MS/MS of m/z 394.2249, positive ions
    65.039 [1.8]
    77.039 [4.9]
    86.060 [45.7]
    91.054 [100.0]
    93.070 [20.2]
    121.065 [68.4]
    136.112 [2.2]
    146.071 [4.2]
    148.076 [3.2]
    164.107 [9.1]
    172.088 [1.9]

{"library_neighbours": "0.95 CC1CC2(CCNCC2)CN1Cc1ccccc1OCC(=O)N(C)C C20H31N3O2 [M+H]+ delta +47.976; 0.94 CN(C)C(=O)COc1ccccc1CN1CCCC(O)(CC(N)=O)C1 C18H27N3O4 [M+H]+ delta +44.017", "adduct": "[M+H]+", "candidate_formulas": "C20H32N3O3P (-1.3 ppm), C22H27N5O2 (+2.9 ppm), C19H28F5N3 (-6.9 ppm), C27H27N3 (-7.3 ppm), C22H32FNO2S (+9.8 ppm); 46 CHNOPSFCl formulas within 10 ppm", "formula": "C22H27N5O2", "fragments": "164.107 C10H14NO+, 121.065 C8H9O+, 93.070 C7H9+, 91.054 C7H7+, 86.060 C4H8NO+", "diagnostic_ions": "91.054 = benzyl/tropylium, 77.039 = phenyl", "smiles": "CN(C)C(=O)COc1ccccc1CN1CCCC(c2nnc3ccccn23)C1", "instrument": "Bruker timsTOF Pro 2", "collision_energy": "60 eV", "ccs": "197.4"}
